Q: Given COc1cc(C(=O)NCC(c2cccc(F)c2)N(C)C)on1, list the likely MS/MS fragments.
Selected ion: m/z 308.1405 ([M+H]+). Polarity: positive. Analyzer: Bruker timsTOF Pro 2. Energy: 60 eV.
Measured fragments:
68.9977 (9.3) <C3HO2+>,
70.0293 (8.2) <C3H4NO+>,
83.0007 (25.4) <C3HNO2+>,
101.0389 (5.9) <C8H5+>,
109.0455 (6.0) <C7H6F+>,
121.0454 (3.9) <C8H6F+>,
126.0189 (100.0) <C5H4NO3+>,
133.0455 (3.0) <C9H6F+>,
136.0556 (6.8) <C8H7FN+>,
146.0406 (4.7) <C9H5FN+>
CCS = 172.8
